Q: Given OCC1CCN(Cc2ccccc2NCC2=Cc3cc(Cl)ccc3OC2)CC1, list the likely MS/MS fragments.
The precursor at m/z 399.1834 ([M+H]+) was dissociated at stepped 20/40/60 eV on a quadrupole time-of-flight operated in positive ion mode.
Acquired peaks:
over 30%: 144.079, 284.085 [C17H15ClNO+] | 5 to 30%: 116.108 [C6H14NO+], 118.066 [C8H8N+], 179.027 [C10H8ClO+], 399.184 [C23H28ClN2O2+] | up to 5%: 91.055 [C7H7+], 115.055 [C9H7+], 116.063 [C9H8+], 143.074 [C10H9N+], 248.108 [C17H14NO+], 249.115, 267.081, 268.058, 269.061
Collision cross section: 194.1
